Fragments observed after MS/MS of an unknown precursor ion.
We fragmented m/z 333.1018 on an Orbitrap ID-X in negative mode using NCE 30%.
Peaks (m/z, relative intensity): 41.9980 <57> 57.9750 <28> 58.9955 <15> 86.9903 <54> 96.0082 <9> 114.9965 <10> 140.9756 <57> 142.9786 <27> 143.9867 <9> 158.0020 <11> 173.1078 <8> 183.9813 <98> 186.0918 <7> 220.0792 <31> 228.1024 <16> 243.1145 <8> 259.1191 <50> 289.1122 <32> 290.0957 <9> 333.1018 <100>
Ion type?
[M-H]-
What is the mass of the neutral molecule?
334.1100
Assign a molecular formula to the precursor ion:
C15H17N4O3S-
Top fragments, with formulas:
289.1122 C14H17N4OS-, 220.0792 C12H14NOS-, 183.9813 C5H2N3O3S-, 142.9786 C3HN3O2S-, 140.9756 C4HN2O2S-, 58.9955 C2H3S-, 57.9750 CNS-, 41.9980 CNO-
Which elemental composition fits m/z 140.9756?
C4HN2O2S-
Going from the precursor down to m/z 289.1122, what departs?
CO2
Anything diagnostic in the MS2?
41.9980 = cyanate
Elemental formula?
C15H18N4O3S
RDBE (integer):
9
Notes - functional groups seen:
amide, thioether, benzene ring
Best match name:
N-(4-butylphenyl)-2-[(3,5-dioxo-2,3,4,5-tetrahydro-1,2,4-triazin-6-yl)sulfanyl]acetamide
SMILES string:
[nH]1nc(SCC(=O)Nc2ccc(CCCC)cc2)c(=O)[nH]c1=O
